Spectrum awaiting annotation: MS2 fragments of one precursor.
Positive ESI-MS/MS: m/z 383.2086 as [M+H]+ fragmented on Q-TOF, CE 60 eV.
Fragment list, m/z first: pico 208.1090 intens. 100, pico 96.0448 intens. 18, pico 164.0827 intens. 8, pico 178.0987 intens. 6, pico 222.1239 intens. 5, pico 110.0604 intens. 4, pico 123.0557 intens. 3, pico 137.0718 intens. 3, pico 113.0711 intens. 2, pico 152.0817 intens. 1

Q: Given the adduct [M+H]+, what is the neutral mass? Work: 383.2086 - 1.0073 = 382.2013 Da.
A 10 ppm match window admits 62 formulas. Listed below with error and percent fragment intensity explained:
C14H26N10OS +0.4 ppm, 100%
C18H27FN4O4 -0.8 ppm, 100%
C19H31N2O4P -2.1 ppm, 100%
C21H26N4O3 +2.2 ppm, 100%
C20H31ClN2O3 -2.6 ppm, 100%
Tie-break: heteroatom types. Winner C21H26N4O3 (+2.2 ppm, RDBE 11); runner-up C14H26N10OS needs more element kinds.
Explained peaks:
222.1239 C11H16N3O2+, loss of C10H11NO
208.1090 C10H14N3O2+, loss of C11H13NO
178.0987 C9H12N3O+, loss of C12H15NO2
164.0827 C8H10N3O+, loss of C13H17NO2
123.0557 C6H7N2O+, loss of C15H20N2O2
110.0604 C6H8NO+, loss of C15H19N3O2
96.0448 C5H6NO+, loss of C16H21N3O2
Explained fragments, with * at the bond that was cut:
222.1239 *CCc1c(C)nc(N2CCOCC2)[nH]c1=O
208.1090 *Cc1c(C)nc(N2CCOCC2)[nH]c1=O
123.0557 *Cc1c(C)nc(*)[nH]c1=O
The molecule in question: 6-methyl-5-[3-(2-methyl-2,3-dihydro-1H-indol-1-yl)-3-oxopropyl]-2-(morpholin-4-yl)-3,4-dihydropyrimidin-4-one (C21H26N4O3), SMILES c1cccc2c1CC(C)N2C(=O)CCc1c(C)nc(N2CCOCC2)[nH]c1=O.
